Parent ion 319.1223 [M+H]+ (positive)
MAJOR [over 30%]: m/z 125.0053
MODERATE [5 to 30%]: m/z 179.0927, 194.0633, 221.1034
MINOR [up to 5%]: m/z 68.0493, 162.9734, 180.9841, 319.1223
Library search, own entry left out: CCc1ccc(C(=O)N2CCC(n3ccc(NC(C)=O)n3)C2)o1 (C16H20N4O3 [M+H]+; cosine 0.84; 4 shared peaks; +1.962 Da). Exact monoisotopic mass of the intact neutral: 318.1150. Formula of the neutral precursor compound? C15H18N4O2S. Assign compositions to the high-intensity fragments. 221.1034 C10H13N4O2+, 194.0633 C10H12NOS+, 179.0927 C8H11N4O+, 125.0053 C6H5OS+. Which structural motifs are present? amide, pyrrolidine, thiophene, pyrazole. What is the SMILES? CC(=O)Nc1cnn(C2CCN(C(=O)c3cc(C)cs3)C2)c1. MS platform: Orbitrap ID-X. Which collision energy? NCE 30.
